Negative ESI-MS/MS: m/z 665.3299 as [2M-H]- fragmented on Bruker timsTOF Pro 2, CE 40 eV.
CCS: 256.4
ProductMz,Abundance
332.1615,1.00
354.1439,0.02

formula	C17H23N3O4
precursor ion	C34H45N6O8-
rdbe	8
